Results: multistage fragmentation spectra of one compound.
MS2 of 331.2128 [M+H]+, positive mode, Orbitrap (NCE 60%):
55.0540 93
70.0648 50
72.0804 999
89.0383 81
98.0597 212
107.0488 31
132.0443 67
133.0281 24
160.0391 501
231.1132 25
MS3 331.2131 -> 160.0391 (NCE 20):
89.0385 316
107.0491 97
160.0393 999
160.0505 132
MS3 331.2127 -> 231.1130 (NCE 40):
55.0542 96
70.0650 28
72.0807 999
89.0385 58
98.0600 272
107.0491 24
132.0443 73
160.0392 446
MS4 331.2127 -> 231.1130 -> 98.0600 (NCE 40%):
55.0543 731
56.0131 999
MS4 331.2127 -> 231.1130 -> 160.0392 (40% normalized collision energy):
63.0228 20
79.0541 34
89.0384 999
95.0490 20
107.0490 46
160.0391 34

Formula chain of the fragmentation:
C18H27N4O2+ -(C9H21N3)-> C9H6NO2+
C18H27N4O2+ -(C5H12N2)-> C13H15N2O2+ -(C8H7NO)-> C5H8NO+
C18H27N4O2+ -(C5H12N2)-> C13H15N2O2+ -(C4H9N)-> C9H6NO2+
Write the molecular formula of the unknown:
C18H26N4O2
Inferred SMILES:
CN1CCN(C(=O)c2ccc(CNC(=O)N3CCCC3)cc2)CC1
